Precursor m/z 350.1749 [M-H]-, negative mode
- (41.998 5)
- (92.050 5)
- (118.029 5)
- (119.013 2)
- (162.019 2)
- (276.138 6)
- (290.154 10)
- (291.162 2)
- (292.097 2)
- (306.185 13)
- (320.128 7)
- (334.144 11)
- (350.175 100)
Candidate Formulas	C17H34ClNS2 (+0.2 ppm), C10H25F4N7S (-1.9 ppm), C12H26ClF4N5 (+2.5 ppm), C16H30ClNO5 (+2.6 ppm), C22H25NO3 (-3.6 ppm); 21 CHNOPSFCl formulas within 5 ppm
Formula	C22H25NO3
Diagnostic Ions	41.998 = cyanate
Smiles	CC1(C)CCC(C)(C)c2cc(C(=O)Nc3ccc(C(=O)O)cc3)ccc21
Instrument	Orbitrap ID-X
Collision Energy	merged NCE 20/60
